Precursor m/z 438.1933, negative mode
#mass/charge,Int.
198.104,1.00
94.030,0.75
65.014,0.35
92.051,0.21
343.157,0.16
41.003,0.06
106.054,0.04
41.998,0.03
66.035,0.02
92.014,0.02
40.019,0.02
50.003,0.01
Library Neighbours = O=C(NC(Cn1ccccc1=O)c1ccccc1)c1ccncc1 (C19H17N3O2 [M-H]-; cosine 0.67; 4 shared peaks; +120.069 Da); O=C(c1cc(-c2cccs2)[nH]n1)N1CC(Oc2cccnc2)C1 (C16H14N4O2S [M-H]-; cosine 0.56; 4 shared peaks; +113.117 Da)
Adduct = [M-H]-
Candidate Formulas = C26H25N5O2 (-0.6 ppm), C22H34Cl2F3N (-3.3 ppm), C20H36Cl2FN3S (+3.4 ppm); 63 CHNOPSFCl formulas within 5 ppm
Formula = C26H25N5O2
Fragments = 343.157 C21H19N4O-, 198.104 C12H12N3-, 106.054 C6H6N2-, 94.030 C5H4NO-, 92.051 C6H6N-
Diagnostic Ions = 41.998 = cyanate
Smiles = O=C(Nc1cc(C2CC2)nn1-c1ccccc1)NC(Cn1ccccc1=O)c1ccccc1
Instrument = Orbitrap ID-X, MSn scans merged into one pseudo-MS2
Collision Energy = merged NCE 15/20/40/60
